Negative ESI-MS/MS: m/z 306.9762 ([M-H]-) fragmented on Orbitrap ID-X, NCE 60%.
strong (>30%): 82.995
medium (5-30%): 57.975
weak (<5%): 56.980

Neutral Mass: 307.9845
Formula: C13H9ClN2OS2
Fragments: 82.995 C4H3S-
Smiles: Cc1cc(Cl)cc2sc(NC(=O)c3cccs3)nc12
